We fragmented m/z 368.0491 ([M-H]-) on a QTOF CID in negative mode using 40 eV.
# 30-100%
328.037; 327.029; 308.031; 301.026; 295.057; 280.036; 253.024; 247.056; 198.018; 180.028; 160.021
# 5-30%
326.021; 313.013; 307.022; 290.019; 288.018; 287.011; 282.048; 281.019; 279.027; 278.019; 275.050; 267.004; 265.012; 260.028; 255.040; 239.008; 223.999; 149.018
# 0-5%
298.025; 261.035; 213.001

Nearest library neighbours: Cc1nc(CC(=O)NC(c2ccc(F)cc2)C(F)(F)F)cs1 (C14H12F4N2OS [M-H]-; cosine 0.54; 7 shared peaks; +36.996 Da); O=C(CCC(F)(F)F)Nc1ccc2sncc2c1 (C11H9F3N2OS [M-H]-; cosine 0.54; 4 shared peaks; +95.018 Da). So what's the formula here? C16H11F4N3OS. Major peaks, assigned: 328.037 C16H8F2N3OS-, 313.013 C15H5F2N3OS-, 308.031 C16H7FN3OS-, 198.018 C9H3F3NO-, 180.028 C9H4F2NO-. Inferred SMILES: Cc1nsc2ncc(C(=O)NC(c3ccc(F)cc3)C(F)(F)F)cc12.
